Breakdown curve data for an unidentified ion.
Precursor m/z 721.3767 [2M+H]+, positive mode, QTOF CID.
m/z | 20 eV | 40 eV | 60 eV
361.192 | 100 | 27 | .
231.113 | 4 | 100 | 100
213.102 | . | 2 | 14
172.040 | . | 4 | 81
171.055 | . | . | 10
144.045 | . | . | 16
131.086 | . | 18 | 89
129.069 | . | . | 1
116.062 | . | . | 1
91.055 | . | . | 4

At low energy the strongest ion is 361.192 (C23H25N2O2+), but at high energy 231.113 (C13H15N2O2+) outgrows it.
Identify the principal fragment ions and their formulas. 361.192 C23H25N2O2+, 231.113 C13H15N2O2+, 213.102 C13H13N2O+, 172.040 C10H6NO2+, 171.055 C10H7N2O+, 144.045 C9H6NO+, 131.086 C10H11+. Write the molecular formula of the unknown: C23H24N2O2. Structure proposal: CCCN(C(=O)c1cc2ccccc2c(=O)[nH]1)C1CCc2ccccc2C1.
